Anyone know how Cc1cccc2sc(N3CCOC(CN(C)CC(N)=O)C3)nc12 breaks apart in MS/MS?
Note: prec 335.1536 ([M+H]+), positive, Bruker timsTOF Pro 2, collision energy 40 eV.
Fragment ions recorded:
Major (>30%): 191.0645
Moderate (5-30%): 247.0907 / 245.0748 / 150.0378 / 127.0872 / 164.0538 / 221.0749
Minor (<5%): 84.0827 / 335.1540 / 101.0716 / 233.0738 / 203.0655
Collision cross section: 172.1
